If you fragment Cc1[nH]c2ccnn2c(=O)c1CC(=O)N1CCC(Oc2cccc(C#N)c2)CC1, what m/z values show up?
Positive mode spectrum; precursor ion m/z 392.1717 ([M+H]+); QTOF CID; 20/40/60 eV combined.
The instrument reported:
- >30%: 162.067 [C8H8N3O+] 190.061 [C9H8N3O2+]
- 5-30%: 134.060 [C8H8NO+] 203.118 [C12H15N2O+] 392.172 [C21H22N5O3+]
- <5%: 77.039 [C6H5+] 79.055 [C6H7+] 106.065 [C7H8N+]
Collision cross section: 188.2
